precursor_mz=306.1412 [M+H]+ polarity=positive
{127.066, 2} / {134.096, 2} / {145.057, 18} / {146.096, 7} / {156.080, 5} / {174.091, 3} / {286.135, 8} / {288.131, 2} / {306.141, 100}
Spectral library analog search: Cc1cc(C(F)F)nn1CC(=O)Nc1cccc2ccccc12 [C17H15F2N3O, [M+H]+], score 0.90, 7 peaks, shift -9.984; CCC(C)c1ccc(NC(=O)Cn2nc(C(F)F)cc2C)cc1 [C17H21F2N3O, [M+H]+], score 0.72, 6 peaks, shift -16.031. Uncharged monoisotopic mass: 305.1340. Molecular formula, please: C16H17F2N3O. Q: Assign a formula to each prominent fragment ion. 286.135 C16H17FN3O+; 174.091 C11H12NO+; 156.080 C11H10N+; 146.096 C10H12N+; 145.057 C6H7F2N2+. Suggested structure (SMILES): Cc1cc(C(F)F)nn1CC(=O)N1c2ccccc2CC1C. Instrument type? Orbitrap ID-X. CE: 20% (normalized).
